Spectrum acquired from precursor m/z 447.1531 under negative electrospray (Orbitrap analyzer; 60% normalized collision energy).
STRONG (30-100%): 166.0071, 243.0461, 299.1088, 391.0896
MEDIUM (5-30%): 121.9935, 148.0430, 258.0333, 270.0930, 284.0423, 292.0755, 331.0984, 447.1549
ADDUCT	[M-H]-
NEUTRAL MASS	448.1603
PRECURSOR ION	C21H27N4O3S2-
FORMULA	C21H28N4O3S2
RDBE	10
GROUPS	amide; sulfonamide; thioether; benzene ring; piperidine; pyrazole
SMILES	n1(C(C)(C)C)nc2c(c1NC(=O)c1ccc(S(=O)(=O)N3CCCCC3)cc1)CSC2
